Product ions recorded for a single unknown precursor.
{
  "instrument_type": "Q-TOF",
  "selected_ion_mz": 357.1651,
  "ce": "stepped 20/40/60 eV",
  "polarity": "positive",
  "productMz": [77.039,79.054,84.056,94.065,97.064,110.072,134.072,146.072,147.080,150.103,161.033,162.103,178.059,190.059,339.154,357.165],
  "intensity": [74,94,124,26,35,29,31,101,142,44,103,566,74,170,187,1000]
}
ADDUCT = [M+H]+
PRECURSOR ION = C15H20F3N6O+
FORMULA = C15H19F3N6O
RDBE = 8
SMILES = Cc1nc(NCC2CC(c3nncn3C)CC2O)cc(C(F)(F)F)n1
